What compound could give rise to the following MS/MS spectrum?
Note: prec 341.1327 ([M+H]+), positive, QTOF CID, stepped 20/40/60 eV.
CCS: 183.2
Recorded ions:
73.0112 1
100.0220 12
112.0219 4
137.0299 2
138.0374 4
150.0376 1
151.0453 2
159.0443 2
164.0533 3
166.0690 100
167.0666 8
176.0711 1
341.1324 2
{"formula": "C19H20N2O2S", "smiles": "Cc1csc(C2(NC(=O)c3oc4ccccc4c3C)CCCC2)n1", "name": "3-methyl-N-[1-(4-methyl-1,3-thiazol-2-yl)cyclopentyl]-1-benzofuran-2-carboxamide"}
